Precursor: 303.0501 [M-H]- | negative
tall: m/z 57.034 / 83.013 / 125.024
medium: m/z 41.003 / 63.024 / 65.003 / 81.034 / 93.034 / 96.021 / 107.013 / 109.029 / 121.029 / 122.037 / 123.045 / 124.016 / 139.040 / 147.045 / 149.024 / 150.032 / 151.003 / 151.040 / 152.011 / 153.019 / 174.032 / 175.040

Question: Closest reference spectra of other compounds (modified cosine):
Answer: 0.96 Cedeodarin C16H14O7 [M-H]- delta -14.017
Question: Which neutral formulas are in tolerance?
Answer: C9H19ClFN2O2PS (-1.2 ppm), C10H12F4O6 (+1.2 ppm), C15H12O7 (-3.0 ppm), C11H9ClN8O (-4.6 ppm); 35 CHNOPSFCl formulas within 5 ppm
Question: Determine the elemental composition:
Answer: C15H12O7
Question: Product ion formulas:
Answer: 151.003 C7H3O4-, 150.032 C8H6O3-, 125.024 C6H5O3-, 124.016 C6H4O3-, 123.045 C7H7O2-
Question: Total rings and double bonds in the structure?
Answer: 10
Question: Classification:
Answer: Flavonoids / Flavans
Question: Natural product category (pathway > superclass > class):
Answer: Shikimates and Phenylpropanoids; Flavonoids; Dihydroflavonols
Question: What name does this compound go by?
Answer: Taxifolin
Question: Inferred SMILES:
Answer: O=C1c2c(O)cc(O)cc2OC(c2ccc(O)c(O)c2)C1O
Question: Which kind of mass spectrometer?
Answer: Orbitrap ID-X
Question: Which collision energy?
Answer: 60% (normalized)
